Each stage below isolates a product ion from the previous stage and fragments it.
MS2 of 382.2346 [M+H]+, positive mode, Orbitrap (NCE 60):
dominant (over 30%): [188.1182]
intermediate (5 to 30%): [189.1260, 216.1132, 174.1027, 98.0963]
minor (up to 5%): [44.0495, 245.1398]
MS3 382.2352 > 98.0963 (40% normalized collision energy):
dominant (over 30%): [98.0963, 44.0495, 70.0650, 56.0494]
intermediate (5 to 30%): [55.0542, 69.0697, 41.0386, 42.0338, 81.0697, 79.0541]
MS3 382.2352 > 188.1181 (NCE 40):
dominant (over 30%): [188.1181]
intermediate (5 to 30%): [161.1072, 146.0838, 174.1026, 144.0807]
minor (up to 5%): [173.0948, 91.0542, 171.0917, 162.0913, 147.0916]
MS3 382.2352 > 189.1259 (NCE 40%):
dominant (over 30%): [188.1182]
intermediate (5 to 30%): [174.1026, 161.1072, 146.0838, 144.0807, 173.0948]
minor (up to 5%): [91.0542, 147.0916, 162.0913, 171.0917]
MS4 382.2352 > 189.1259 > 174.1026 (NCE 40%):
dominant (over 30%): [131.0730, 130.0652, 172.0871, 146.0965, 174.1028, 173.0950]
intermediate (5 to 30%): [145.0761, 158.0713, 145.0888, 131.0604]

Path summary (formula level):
C20H28N7O+ -(C14H16N6O)-> C6H12N+
C20H28N7O+ -(C9H14N4O)-> C11H14N3+
C20H28N7O+ -(C9H13N4O)-> C11H15N3+ -(CH3)-> C10H12N3+
Determine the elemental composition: C20H27N7O. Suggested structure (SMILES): Cc1nc2c(c(C)nn2C)c(C)c1CC(=O)N1CCCC(Cn2ccnn2)C1.
